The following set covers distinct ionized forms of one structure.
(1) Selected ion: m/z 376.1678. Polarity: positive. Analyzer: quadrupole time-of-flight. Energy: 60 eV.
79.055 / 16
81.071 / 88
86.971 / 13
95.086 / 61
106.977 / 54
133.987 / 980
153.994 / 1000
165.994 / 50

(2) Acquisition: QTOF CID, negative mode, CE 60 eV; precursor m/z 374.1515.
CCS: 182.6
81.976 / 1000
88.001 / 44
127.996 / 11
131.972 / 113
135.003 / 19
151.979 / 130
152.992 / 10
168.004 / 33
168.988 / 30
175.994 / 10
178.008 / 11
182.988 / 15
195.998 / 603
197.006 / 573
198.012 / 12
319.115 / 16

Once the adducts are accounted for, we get 375.1605 from 376.1678 as [M+H]+; 375.1588 from 374.1515 as [M-H]-.
Question: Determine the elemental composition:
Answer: C17H24F3N3OS
Question: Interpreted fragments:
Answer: from the [M+H]+ precursor, 165.994 C5H3F3NS+; 153.994 C4H3F3NS+; 133.987 C4H2F2NS+; 95.086 C7H11+; 81.071 C6H9+
Question: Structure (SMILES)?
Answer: CN(Cc1nc(C(F)(F)F)cs1)C(=O)NC1CCCC12CCCCC2
